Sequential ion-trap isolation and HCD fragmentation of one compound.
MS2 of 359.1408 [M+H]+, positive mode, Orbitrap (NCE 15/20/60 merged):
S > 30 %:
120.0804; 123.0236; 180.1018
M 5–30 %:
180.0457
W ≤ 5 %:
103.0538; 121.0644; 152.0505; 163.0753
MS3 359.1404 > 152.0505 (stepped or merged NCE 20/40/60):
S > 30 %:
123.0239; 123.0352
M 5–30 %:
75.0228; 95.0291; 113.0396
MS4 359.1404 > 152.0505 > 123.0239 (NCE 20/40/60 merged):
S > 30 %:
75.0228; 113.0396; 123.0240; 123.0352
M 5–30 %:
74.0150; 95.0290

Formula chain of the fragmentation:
C19H20FN2O4+ -(C11H13NO3)-> C8H7FNO+ -(CH3N)-> C7H4FO+
{"formula": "C19H19FN2O4", "smiles": "COC(=O)C(Cc1ccccc1)NC(=O)CNC(=O)c1ccc(F)cc1"}
